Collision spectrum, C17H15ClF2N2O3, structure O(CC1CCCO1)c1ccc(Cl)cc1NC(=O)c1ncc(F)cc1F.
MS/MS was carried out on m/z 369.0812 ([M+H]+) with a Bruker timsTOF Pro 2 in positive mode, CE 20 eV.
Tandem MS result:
strong (>30%): 85.0659 [C5H9O+] 267.0141 [C12H6ClF2N2O+] 285.0247 [C12H8ClF2N2O2+] 369.0828 [C17H16ClF2N2O3+]
medium (5-30%): 142.0107 [C6H2F2NO+] 351.0724 [C17H14ClF2N2O2+]
weak (<5%): 210.0709 222.0326
CCS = 178.3
